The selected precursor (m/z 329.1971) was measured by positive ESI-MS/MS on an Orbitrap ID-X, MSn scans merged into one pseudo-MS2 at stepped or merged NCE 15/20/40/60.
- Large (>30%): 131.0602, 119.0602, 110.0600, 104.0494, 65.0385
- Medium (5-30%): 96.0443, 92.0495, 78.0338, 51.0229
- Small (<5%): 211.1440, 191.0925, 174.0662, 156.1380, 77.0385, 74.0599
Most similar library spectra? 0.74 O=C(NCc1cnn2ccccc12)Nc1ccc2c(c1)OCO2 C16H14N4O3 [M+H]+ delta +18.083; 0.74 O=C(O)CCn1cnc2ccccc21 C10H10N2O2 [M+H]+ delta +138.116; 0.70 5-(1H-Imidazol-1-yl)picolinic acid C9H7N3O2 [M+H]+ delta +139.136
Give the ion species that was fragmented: [M+H]+
Determine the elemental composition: C18H24N4O2
What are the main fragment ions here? 131.0602 C8H7N2+, 119.0602 C7H7N2+, 110.0600 C6H8NO+, 96.0443 C5H6NO+, 92.0495 C6H6N+, 78.0338 C5H4N+, 65.0385 C5H5+, 51.0229 C4H3+
2D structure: O=C(NCc1cnn2ccccc12)NC1CCOC2(CCCC2)C1
